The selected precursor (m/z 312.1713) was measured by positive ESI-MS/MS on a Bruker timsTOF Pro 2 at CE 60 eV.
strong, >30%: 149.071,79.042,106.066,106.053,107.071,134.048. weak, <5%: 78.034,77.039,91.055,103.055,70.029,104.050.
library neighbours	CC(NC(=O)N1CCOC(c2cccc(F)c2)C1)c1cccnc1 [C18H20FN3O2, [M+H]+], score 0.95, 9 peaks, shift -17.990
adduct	[M+H]+
neutral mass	311.1634
candidate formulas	C11H21N9S (-0.1 ppm), C15H22FN3O3 (-1.6 ppm), C18H21N3O2 (+2.1 ppm), C11H18FN9O (+7.0 ppm), C11H26FN5S2 (+8.5 ppm); 26 CHNOPSFCl formulas within 10 ppm
formula	C18H21N3O2
fragments	149.071 C8H9N2O+; 134.048 C7H6N2O+; 106.066 C7H8N+; 106.053 C6H6N2+; 79.042 C5H5N+
diagnostic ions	91.055 = benzyl/tropylium; 77.039 = phenyl
name	3-phenyl-N-[1-(pyridin-3-yl)ethyl]morpholine-4-carboxamide
smiles	CC(NC(=O)N1CCOCC1c1ccccc1)c1cccnc1
